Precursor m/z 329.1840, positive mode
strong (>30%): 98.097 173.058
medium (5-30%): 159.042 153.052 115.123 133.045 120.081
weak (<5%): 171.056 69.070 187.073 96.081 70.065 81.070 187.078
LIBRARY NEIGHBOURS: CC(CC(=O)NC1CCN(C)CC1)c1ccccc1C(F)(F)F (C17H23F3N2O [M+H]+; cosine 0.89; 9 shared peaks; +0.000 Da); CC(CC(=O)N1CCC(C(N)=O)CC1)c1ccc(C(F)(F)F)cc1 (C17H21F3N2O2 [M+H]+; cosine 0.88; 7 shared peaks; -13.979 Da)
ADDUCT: [M+H]+
CANDIDATE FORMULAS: C17H23F3N2O (+1.4 ppm), C14H25ClN6O (-3.4 ppm), C10H26FN6O3P (-6.3 ppm), C12H26F2N4O2S (+6.9 ppm), C14H27F3N2OS (-8.8 ppm); 34 CHNOPSFCl formulas within 10 ppm
FORMULA: C17H23F3N2O
FRAGMENTS: 173.058 C9H8F3+; 159.042 C8H6F3+; 153.052 C9H7F2+; 133.045 C9H6F+; 120.081 C8H10N+; 115.123 C6H15N2+; 98.097 C6H12N+
SMILES: CC(CC(=O)N1CCC(N)CC1C)c1cccc(C(F)(F)F)c1
INSTRUMENT: Bruker timsTOF Pro 2
COLLISION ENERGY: 40 eV
CCS: 172.1
